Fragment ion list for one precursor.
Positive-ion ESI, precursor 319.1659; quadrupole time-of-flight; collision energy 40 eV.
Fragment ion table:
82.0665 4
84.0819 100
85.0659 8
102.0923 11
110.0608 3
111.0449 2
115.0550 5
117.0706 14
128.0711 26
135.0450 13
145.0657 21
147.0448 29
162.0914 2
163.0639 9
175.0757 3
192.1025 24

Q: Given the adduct [M+H]+, what is the neutral mass? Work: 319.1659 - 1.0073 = 318.1586 Da.
Considering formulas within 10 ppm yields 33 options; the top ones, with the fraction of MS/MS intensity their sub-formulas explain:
C10H22N8O2S -0.1 ppm, 39%
C17H22N2O4 +2.1 ppm, 58%
C11H23N6O3P +5.3 ppm, 40%
C10H19FN8O3 +6.9 ppm, 40%
C12H20F2N6O2 -9.3 ppm, 40%
Best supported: C17H22N2O4, mass error +2.1 ppm, RDBE 8.
Taking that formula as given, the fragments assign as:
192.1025 C11H14NO2+, loss of C6H9NO2
163.0639 C9H9NO2+, loss of C8H14NO2
147.0448 C9H7O2+, loss of C8H16N2O2
145.0657 C10H9O+, loss of C7H14N2O3
135.0450 C8H7O2+, loss of C9H16N2O2
128.0711 C6H10NO2+, loss of C11H13NO2
117.0706 C9H9+, loss of C8H14N2O4
102.0923 C5H12NO+, loss of C12H11NO3
84.0819 C5H10N+, loss of C12H13NO4; tetrahydropyridinium (piperidine type)
Correct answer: O=C(NCC1(c2ccc3c(c2)OCO3)CC1)N1CCCC(O)C1 with formula C17H22N2O4
